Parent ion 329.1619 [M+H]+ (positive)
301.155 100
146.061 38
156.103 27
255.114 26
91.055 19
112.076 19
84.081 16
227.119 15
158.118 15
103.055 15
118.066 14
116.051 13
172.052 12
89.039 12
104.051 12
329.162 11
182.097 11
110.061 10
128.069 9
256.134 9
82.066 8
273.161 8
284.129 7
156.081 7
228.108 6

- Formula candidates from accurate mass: C14H29FO3S2 (+1.2 ppm), C17H20N4O3 (+3.3 ppm), C13H25FO8 (+3.9 ppm), C14H24N4O3S (-7.0 ppm); 43 CHNOPSFCl formulas within 10 ppm
- Give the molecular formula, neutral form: C17H20N4O3
- Exercise: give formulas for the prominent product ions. 172.052 C9H6N3O+, 158.118 C8H16NO2+, 156.103 C8H14NO2+, 112.076 C6H10NO+, 84.081 C5H10N+
- Any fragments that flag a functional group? 84.081 = tetrahydropyridinium (piperidine type)
- RDB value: 10
- Structure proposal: CCOC(=O)C1CCCN(C(=O)c2nn[nH]c2-c2ccccc2)C1
- Which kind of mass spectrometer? Bruker timsTOF Pro 2
- Which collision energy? stepped 20/40/60 eV
- Collision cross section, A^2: 179.2
